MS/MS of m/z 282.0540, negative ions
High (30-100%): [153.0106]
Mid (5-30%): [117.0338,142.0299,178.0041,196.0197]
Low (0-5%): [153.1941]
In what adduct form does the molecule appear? [M-H]-. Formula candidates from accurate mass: C13H14ClNO4 (+0.5 ppm), C12H14NO5P (+1.1 ppm), C14H9F4NO (-2.7 ppm), C14H15ClFNS (+5.3 ppm); 37 CHNOPSFCl formulas within 10 ppm. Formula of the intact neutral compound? C13H14ClNO4. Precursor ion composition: C13H13ClNO4-. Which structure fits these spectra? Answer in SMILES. CC(CNC(=O)C1Cc2cc(Cl)ccc2O1)C(=O)O. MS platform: Bruker timsTOF Pro 2. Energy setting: 60 eV. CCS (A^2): 168.0.
